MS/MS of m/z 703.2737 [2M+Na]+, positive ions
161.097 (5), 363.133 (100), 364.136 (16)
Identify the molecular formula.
C19H20N2O4
What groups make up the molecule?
carboxylic acid, amide, methoxy, benzene ring, pyridine
Output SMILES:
COc1ccc(C(NC(=O)c2ccc(C(=O)O)c(C)n2)C2CC2)cc1
Which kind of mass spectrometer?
Bruker timsTOF Pro 2
Energy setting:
20/40/60 eV combined
CCS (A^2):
268.9
